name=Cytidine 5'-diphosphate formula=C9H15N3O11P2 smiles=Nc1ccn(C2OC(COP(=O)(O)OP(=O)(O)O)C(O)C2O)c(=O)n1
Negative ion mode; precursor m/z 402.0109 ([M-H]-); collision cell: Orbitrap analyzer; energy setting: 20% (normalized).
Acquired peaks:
78.958 Th / 10.8 [O3P-]
110.035 Th / 6.9 [C4H4N3O-]
158.925 Th / 20.5 [HO6P2-]
304.032 Th / 14.9 [C9H11N3O7P-]
383.998 Th / 13.6 [C9H12N3O10P2-]
402.009 Th / 100.0 [C9H14N3O11P2-]
